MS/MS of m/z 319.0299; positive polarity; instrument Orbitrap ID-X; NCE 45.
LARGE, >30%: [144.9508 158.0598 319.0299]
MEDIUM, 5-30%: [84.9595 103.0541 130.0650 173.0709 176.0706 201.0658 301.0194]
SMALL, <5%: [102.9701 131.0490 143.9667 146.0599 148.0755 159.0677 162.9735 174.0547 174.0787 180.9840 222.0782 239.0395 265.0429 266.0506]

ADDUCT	[M+H]+
NEUTRAL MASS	318.0230
FORMULA	C15H11ClN2O2S
PRECURSOR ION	C15H12ClN2O2S+
FRAGMENTS	301.0194 C15H10ClN2OS+; 201.0658 C11H9N2O2+; 174.0787 C10H10N2O+; 173.0709 C10H9N2O+; 158.0598 C10H8NO+; 146.0599 C9H8NO+; 144.9508 C5H2ClOS+; 130.0650 C9H8N+
SMILES	O=C(NCc1cncc(-c2ccoc2)c1)c1ccc(Cl)s1
